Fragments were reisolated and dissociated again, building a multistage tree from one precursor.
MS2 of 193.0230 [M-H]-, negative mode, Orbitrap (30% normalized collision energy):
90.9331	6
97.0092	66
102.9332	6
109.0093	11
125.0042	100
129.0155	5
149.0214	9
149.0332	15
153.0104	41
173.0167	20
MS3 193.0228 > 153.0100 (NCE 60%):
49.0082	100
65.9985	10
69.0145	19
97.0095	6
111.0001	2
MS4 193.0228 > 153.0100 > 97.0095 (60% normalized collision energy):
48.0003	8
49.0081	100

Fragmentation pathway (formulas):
C6H4F3N2O2- -(F2H2)-> C6H2FN2O2- -(CN2O)-> C5H2FO-
FORMULA	C6H5F3N2O2
SMILES	Cc1[nH]nc(C(F)(F)F)c1C(=O)O
